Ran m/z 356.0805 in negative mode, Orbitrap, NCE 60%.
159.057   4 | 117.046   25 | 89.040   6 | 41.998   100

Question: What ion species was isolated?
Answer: [M-H]-
Question: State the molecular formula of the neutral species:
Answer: C18H16ClN3O3
Question: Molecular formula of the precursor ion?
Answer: C18H15ClN3O3-
Question: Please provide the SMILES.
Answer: COc1cc(Cl)cc(C(=O)NCCc2nnc(-c3ccccc3)o2)c1
